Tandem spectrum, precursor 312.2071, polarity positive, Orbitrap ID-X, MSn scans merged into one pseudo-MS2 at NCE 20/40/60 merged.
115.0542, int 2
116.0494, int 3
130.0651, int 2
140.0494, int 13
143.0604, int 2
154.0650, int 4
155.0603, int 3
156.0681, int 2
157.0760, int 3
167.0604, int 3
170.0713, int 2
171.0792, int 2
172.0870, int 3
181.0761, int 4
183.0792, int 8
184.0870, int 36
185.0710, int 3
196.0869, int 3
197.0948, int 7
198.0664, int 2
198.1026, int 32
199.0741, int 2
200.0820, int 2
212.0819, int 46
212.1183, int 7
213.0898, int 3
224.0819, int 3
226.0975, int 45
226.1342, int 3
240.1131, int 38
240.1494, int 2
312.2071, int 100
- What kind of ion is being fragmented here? [M+H]+
- Formula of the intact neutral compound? C19H25N3O
- Title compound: 2-amino-5-butyl-4-(furan-2-yl)-6-pentylpyridine-3-carbonitrile
- Give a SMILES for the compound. CCCCCc1nc(N)c(C#N)c(-c2ccco2)c1CCCC
